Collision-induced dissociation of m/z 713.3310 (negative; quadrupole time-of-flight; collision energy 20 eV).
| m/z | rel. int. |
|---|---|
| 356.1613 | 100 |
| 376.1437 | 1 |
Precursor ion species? [2M-H]-
What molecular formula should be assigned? C19H23N3O4
